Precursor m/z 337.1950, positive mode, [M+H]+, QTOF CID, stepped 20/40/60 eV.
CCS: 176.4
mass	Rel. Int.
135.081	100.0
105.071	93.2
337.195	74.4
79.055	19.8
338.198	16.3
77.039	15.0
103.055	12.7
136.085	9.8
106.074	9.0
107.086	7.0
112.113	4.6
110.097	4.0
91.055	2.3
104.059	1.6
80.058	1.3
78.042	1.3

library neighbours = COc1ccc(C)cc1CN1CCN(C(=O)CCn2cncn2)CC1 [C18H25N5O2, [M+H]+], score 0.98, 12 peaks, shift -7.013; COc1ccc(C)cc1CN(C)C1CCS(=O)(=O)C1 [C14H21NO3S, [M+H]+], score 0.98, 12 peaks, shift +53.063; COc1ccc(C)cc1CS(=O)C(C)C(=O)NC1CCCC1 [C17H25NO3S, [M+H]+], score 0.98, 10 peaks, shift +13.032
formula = C18H28N2O2S
fragments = 135.081 C9H11O+; 112.113 C7H14N+; 110.097 C7H12N+; 107.086 C8H11+; 105.071 C8H9+; 103.055 C8H7+; 79.055 C6H7+; 77.039 C6H5+
smiles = C1CC(NC(=O)CSCc2cc(C)ccc2OC)CCN1CC
